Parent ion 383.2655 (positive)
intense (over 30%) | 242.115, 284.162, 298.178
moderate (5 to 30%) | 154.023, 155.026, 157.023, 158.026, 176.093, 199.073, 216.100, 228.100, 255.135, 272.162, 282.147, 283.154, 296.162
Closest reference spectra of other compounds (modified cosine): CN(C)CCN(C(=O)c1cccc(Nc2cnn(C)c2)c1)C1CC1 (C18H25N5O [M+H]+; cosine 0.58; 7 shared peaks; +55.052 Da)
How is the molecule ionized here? [M+H]+
What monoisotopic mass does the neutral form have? 382.2593
Determine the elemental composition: C20H30N8
What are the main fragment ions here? 298.178 C15H20N7+; 284.162 C14H18N7+; 283.154 C14H17N7+; 282.147 C14H16N7+; 272.162 C13H18N7+; 255.135 C13H15N6+; 242.115 C11H12N7+; 176.093 C8H10N5+
Please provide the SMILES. CC(C)C1CN(c2nc(Nc3cc(C(C)(C)C)[nH]n3)c3cc[nH]c3n2)CCN1
Exam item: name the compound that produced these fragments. spastazoline
Instrument: Orbitrap ID-X
CE: NCE 60%
